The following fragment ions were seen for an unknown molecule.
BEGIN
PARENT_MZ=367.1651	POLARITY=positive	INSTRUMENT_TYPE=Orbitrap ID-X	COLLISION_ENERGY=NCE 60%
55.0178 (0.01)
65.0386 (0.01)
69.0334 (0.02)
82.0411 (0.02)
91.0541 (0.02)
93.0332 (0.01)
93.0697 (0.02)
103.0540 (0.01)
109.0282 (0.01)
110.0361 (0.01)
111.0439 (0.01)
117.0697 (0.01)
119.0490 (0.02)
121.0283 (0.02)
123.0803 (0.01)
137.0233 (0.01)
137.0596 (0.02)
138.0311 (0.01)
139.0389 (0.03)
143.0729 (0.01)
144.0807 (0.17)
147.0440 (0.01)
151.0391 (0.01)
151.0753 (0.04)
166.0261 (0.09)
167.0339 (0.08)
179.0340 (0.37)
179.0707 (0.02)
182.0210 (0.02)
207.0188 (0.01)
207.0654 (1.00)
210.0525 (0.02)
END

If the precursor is [M+H]+, then M = 367.1651 - 1.0073 = 366.1578 Da.
Of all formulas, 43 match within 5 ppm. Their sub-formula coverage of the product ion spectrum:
C19H24F2N2OS +0.2 ppm, 91%
C21H22N2O4 -0.4 ppm, 98%
C18H23FN2O5 -3.5 ppm, 100%
C17H29F2O2PS -4.3 ppm, 90%
Tie-break: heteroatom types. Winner C21H22N2O4 (-0.4 ppm, RDBE 12); runner-up C18H23FN2O5 needs more element kinds.
Peak-by-peak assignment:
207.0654 C11H11O4+, loss of C10H12N2
179.0340 C9H7O4+, loss of C12H16N2
167.0339 C8H7O4+, loss of C13H16N2
166.0261 C8H6O4+, loss of C13H17N2
144.0807 C10H10N+, loss of C11H13NO4
Top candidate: N-[2-(1H-indol-3-yl)ethyl]-8-methoxy-3,4-dihydro-2H-1,5-benzodioxepine-7-carboxamide, C21H22N2O4, SMILES c1ccc2c(CCNC(=O)c3cc4c(cc3OC)OCCCO4)c[nH]c2c1
Class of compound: Organoheterocyclic compounds / Indoles and derivatives
